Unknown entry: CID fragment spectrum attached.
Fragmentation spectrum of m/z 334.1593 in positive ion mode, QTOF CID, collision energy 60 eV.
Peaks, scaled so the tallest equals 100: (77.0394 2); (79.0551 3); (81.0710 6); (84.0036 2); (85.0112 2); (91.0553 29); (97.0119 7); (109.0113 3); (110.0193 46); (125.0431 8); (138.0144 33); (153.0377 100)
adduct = [M+H]+
formula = C17H23N3O2S
smiles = CCc1sc(C(=O)NC(c2nc(C3CC3)no2)C(C)C)cc1C
